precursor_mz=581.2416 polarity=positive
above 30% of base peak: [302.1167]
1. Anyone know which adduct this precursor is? [2M+Na]+
2. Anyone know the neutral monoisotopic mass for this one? 279.1271
3. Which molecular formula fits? C15H18FNO3
4. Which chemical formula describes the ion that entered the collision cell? C30H36F2N2NaO6+
5. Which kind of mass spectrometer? Bruker timsTOF Pro 2
6. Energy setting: 20/40/60 eV combined
7. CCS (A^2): 250.8
